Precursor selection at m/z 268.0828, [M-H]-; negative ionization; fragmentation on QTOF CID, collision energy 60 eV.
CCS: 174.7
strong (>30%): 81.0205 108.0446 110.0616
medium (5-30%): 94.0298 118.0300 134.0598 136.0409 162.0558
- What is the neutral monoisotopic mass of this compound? 269.0899
- Formula, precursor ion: C12H14NO6-
- Which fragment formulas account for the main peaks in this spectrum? 134.0598 C8H8NO-, 118.0300 C7H4NO-, 110.0616 C6H8NO-, 108.0446 C6H6NO-, 94.0298 C5H4NO-
- Determine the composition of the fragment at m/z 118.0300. C7H4NO-
- Name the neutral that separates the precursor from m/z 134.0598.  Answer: C4H6O5
- Determine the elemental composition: C12H15NO6
- Equivalents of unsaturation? 6
- Predicted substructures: carboxylic acid, amide, furan
- Proposed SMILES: Cc1oc(CNC(=O)C2COCCO2)cc1C(=O)O
- Compound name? 5-{[(1,4-dioxan-2-yl)formamido]methyl}-2-methylfuran-3-carboxylic acid
